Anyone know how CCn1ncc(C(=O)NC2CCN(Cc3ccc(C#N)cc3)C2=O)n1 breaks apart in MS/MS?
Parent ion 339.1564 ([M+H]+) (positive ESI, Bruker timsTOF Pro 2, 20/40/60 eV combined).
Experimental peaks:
  (69.0092) 2
  (89.0392) 11 "C7H5+"
  (96.0197) 23 "C3H2N3O+"
  (116.0500) 100 "C8H6N+"
  (123.0669) 7 "C5H7N4+"
  (124.0510) 37 "C5H6N3O+"
  (199.0875) 51 "C12H11N2O+"
  (293.1515) 4 "C16H17N6+"
  (321.1464) 40 "C17H17N6O+"
  (339.1572) 37 "C17H19N6O2+"
